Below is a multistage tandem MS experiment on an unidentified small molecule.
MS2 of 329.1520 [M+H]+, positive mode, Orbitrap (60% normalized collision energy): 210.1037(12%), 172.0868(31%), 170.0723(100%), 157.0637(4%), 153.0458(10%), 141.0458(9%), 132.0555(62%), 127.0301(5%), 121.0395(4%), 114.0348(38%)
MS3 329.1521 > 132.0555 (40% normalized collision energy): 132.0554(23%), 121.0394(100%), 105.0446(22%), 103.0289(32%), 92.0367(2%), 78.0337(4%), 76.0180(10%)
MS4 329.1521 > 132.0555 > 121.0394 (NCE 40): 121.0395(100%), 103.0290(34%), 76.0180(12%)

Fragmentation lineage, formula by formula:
C16H18FN6O+ -(C9H12FN3O)-> C7H6N3+
Q: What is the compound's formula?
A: C16H17FN6O
Q: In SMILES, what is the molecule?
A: Cc1nc(N(C)CC2CN(c3ccc(C#N)cn3)C2)[nH]c(=O)c1F
